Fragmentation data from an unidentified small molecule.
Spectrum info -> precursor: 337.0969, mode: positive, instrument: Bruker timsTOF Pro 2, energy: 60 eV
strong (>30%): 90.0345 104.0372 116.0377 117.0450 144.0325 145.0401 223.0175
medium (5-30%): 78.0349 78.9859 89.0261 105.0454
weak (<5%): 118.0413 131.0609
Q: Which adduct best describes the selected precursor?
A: [M+H]+
Q: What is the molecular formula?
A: C14H16N4O4S
Q: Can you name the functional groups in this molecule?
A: amide; pyridine; pyrrolidine; imidazole
Q: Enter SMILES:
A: CS(=O)(=O)c1nc(C(=O)N2CCC(C(N)=O)C2)c2ccccn12
